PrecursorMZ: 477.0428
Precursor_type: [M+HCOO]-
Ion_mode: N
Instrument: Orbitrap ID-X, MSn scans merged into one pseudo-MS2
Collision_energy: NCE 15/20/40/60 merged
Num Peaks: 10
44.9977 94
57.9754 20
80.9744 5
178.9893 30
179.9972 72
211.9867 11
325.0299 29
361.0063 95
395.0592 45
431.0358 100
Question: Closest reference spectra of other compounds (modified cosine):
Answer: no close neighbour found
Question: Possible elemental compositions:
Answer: C14H14ClF5N4O2S (0.0 ppm), C18H11F2N4O5P (+2.5 ppm), C18H14FN4O4PS (-2.6 ppm), C11H15ClF2N6O6S (+3.6 ppm), C20H18ClN2O3PS (-4.2 ppm); 174 CHNOPSFCl formulas within 5 ppm
Question: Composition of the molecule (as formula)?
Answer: C14H14ClF5N4O2S
Question: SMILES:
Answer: s1c(COC)nn2c(CN3CC(CC(F)(F)Cl)CC3=O)c(C(F)(F)F)nc12
Question: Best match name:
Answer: Padsevonil
